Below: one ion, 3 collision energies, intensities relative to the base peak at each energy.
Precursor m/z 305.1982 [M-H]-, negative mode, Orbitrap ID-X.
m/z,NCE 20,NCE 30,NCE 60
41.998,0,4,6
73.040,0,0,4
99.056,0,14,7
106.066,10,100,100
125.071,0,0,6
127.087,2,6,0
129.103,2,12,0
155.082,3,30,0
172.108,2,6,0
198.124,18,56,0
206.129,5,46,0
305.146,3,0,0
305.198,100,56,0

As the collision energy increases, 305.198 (C16H25N4O2-) gives way to 106.066 (C7H8N-) as the dominant ion.
Which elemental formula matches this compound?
C16H26N4O2
Structure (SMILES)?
CC(C)C(N)C(=O)NCC(=O)NCCN(C)c1ccccc1
